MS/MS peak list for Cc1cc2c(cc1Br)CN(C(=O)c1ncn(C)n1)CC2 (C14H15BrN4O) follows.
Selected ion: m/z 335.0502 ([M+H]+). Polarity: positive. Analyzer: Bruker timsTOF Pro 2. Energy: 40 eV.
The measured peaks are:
78.034   4
79.043   37
83.025   5
106.029   6
110.035   100
115.055   11
129.070   13
130.078   76
208.996   3
224.007   2
